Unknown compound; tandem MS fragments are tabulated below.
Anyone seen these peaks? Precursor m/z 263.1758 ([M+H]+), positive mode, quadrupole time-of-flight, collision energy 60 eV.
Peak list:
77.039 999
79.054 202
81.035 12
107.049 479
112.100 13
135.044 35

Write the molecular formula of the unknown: C15H22N2O2. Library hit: 4-methyl-3-(2,4,5-trimethylpiperazine-1-carbonyl)phenol. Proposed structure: CC1CN(C(=O)c2cc(O)ccc2C)C(C)CN1C.
